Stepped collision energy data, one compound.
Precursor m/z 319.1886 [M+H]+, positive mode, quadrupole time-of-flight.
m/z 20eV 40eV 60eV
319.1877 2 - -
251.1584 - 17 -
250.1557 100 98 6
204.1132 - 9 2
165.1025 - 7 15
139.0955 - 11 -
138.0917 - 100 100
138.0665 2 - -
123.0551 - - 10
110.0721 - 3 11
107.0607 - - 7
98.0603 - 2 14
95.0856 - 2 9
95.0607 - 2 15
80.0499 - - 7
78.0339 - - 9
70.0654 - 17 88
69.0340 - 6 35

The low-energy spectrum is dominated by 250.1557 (C13H20N3O2+), the high-energy spectrum by 138.0917 (C8H12NO+).
{"fragments": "250.1557 C13H20N3O2+, 165.1025 C9H13N2O+, 138.0917 C8H12NO+, 123.0551 C6H7N2O+, 110.0721 C5H8N3+, 98.0603 C5H8NO+, 95.0607 C5H7N2+, 70.0654 C4H8N+", "formula": "C15H22N6O2", "smiles": "CC(C)c1nc(C2CCCN2C(=O)CCCn2cncn2)no1"}
